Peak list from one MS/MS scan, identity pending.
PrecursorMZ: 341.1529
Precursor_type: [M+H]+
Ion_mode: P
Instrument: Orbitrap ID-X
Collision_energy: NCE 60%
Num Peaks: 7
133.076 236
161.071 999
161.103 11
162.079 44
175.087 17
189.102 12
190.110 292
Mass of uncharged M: 340.1457. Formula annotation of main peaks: 190.110 C11H14N2O+, 161.071 C9H9N2O+, 133.076 C8H9N2+. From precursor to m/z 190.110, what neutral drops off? C5H11O3S. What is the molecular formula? C16H24N2O4S. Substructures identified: lactam, aniline nitrogen, sulfonamide, benzene ring. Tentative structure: CCN1C(=O)CCc2cc(NS(=O)(=O)CCOC(C)C)ccc21.
